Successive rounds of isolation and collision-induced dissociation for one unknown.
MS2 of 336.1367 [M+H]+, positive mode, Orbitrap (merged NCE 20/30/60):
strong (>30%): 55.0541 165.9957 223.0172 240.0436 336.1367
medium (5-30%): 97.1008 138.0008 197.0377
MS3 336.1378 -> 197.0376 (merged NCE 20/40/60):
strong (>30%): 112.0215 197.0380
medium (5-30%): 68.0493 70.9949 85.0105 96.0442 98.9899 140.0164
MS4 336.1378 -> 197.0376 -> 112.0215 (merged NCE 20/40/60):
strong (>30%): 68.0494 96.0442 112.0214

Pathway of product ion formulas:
C16H22N3O3S+ -(C8H13NO)-> C8H9N2O2S+
What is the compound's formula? C16H21N3O3S
Structure, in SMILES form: c1c(C(=O)NC2CCCCCC2)sc2c1c(=O)n(C)c(=O)n2C
